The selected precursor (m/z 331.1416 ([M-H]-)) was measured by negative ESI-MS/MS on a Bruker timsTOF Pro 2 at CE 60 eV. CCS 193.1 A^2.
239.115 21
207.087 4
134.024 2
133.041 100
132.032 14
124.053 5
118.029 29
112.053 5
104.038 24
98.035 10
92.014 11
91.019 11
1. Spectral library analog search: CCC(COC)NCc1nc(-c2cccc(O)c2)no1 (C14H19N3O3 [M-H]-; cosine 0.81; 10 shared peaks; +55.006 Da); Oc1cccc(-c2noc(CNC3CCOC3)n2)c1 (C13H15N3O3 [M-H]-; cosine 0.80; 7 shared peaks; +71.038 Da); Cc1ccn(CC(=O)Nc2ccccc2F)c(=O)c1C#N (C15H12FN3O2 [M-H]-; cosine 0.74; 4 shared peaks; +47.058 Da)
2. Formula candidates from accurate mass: C16H20N4O4 (+1.3 ppm), C13H27ClF2N2OS (-3.6 ppm), C10H22F2N4O6 (-5.6 ppm), C16H25FO4S (+9.4 ppm); 48 CHNOPSFCl formulas within 10 ppm
3. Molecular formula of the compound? C16H20N4O4
4. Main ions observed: 239.115 C10H15N4O3-, 207.087 C9H11N4O2-, 133.041 C7H5N2O-, 124.053 C5H6N3O-, 112.053 C4H6N3O-, 98.035 C3H4N3O-, 91.019 C6H3O-
5. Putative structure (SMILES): COC(=O)N1CCC(NCc2nc(-c3cccc(O)c3)no2)CC1
